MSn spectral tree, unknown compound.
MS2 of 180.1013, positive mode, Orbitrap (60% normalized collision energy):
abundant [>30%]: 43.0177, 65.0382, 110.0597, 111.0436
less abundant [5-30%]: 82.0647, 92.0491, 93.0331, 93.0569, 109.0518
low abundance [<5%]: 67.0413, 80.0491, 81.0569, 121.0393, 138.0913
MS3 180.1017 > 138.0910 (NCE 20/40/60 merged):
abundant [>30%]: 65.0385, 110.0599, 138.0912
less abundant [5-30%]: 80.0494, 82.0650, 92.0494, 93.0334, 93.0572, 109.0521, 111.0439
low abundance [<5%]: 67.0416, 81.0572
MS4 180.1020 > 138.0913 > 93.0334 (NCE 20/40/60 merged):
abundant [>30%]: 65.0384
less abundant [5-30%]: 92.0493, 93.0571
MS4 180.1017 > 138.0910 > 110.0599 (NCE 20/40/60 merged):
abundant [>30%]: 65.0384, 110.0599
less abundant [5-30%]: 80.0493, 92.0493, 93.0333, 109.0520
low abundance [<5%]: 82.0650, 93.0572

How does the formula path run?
C10H14NO2+ -(C2H2O)-> C8H12NO+ -(C2H7N)-> C6H5O+
C10H14NO2+ -(C2H2O)-> C8H12NO+ -(C2H4)-> C6H8NO+
Which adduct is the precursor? [M+H]+
Empirical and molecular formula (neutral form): C10H13NO2
Structure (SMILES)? CCOc1ccc(NC(C)=O)cc1
Identify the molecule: phenacetin
